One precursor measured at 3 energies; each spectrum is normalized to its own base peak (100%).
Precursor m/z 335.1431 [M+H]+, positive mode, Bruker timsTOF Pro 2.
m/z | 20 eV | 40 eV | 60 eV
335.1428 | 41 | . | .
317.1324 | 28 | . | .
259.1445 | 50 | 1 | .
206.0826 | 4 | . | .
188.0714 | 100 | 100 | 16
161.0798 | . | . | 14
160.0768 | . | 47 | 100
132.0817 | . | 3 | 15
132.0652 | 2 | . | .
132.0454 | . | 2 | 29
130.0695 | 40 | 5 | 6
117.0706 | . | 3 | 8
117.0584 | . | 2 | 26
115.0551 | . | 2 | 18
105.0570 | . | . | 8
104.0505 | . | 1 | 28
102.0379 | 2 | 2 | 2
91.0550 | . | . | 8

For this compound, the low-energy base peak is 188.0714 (C11H10NO2+) and the high-energy base peak is 160.0768 (C10H10NO+).
Peak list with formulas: 317.1324 C17H21N2O2S+, 259.1445 C15H19N2O2+, 188.0714 C11H10NO2+, 160.0768 C10H10NO+, 132.0817 C9H10N+, 132.0454 C8H6NO+, 130.0695 C6H12NS+, 117.0584 C8H7N+. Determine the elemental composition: C17H22N2O3S. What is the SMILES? CC1(C)CN(C(=O)c2cccc(N3CCCC3=O)c2)CCS1=O.
